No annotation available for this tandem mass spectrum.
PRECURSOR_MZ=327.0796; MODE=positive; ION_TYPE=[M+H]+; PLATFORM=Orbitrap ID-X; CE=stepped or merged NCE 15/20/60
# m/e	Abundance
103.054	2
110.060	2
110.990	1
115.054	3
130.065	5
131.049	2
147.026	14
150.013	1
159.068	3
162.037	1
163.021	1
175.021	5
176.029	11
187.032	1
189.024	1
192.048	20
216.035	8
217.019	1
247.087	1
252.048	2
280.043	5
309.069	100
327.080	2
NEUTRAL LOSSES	H2O (water) to 309.069
FORMULA	C17H14N2O3S
SMILES	OC(CNc1nc2ccccc2o1)c1ccc(-c2ccco2)s1
